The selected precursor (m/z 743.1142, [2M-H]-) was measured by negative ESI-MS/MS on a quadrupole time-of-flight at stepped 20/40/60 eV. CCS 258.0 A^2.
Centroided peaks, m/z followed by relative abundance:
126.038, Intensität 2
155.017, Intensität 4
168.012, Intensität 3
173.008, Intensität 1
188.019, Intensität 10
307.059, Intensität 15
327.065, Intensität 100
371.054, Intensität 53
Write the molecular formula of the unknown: C15H17FN2O4S2
Structure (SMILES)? Cc1cc(C(=O)O)c(F)c(S(=O)(=O)NCCc2sc(C)nc2C)c1
State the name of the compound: 3-{[2-(2,4-dimethyl-1,3-thiazol-5-yl)ethyl]sulfamoyl}-2-fluoro-5-methylbenzoic acid
